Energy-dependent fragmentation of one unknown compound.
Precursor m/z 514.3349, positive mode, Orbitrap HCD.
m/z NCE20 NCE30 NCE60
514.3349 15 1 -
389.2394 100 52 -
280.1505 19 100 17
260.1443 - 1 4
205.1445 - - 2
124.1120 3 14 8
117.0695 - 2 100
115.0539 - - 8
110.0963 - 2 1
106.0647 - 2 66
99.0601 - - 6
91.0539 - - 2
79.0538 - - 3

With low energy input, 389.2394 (C23H31F2N2O+) is the prominent product ion; with high energy input, 117.0695 (C9H9+) is.
Which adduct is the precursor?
[M+H]+
Which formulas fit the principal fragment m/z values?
389.2394 C23H31F2N2O+, 280.1505 C16H20F2NO+, 124.1120 C8H14N+, 117.0695 C9H9+, 106.0647 C7H8N+
Which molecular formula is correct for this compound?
C29H41F2N5O
Proposed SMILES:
c1ccc(C(CCN2C3CCC2CC(n2c(C)nnc2C(C)C)C3)NC(=O)C2CCC(F)(F)CC2)cc1
Compound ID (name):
Maraviroc
